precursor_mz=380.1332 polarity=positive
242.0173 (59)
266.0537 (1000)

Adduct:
[M+H]+
Exact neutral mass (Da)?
379.1256
Molecular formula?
C17H16F3N5O2
What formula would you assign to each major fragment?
266.0537 C12H7F3N3O+
Proposed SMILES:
n1ccc(C(F)(F)F)nc1Nc1cccc(C(=O)NCC2CNC(=O)C2)c1
MS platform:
Orbitrap ID-X
Energy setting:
NCE 30
